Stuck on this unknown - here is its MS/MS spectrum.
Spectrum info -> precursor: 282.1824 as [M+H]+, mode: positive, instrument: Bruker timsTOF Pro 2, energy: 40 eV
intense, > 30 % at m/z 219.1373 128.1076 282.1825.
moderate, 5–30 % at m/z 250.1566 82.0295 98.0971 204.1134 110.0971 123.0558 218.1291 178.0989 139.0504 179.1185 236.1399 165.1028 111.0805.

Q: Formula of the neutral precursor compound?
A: C14H23N3O3
Q: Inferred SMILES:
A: O(C)Cc1nc(OC)cc(N2CC(C)C(C)(CO)C2)n1
